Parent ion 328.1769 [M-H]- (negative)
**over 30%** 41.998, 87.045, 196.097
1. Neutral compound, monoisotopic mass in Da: 329.1838
2. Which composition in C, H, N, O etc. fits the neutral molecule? C16H27NO6
3. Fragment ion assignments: 196.097 C10H14NO3-, 87.045 C4H7O2-, 41.998 CNO-
4. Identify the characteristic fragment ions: 41.998 = cyanate
5. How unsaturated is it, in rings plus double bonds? 4
6. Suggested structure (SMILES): CC(OC(=O)NCC1(CC(=O)O)CCCCC1)OC(=O)C(C)C
7. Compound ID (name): Gabapentin enacarbil
8. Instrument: Orbitrap ID-X
9. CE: merged NCE 15/20/60
